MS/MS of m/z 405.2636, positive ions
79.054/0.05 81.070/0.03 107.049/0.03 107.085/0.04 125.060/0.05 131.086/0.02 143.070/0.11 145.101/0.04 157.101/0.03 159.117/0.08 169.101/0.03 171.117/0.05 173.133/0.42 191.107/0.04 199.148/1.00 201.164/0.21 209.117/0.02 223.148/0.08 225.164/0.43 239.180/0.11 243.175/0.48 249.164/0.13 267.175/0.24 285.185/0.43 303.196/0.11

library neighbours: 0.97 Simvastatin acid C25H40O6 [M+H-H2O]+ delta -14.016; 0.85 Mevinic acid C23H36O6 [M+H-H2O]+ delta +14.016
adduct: [M+H]+
candidate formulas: C24H36O5 (+0.1 ppm), C15H35F3N6OS (+4.5 ppm), C19H37ClF4N2 (-4.5 ppm); 20 CHNOPSFCl formulas within 5 ppm
formula: C24H36O5
class: Delta valerolactones
np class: Polyketides > Cyclic polyketides
name: lovastatin
smiles: CCC(C)C(=O)OC1CC(C)C=C2C=CC(C)C(CCC3CC(O)CC(=O)O3)C21
instrument: Orbitrap ID-X
collision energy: NCE 15
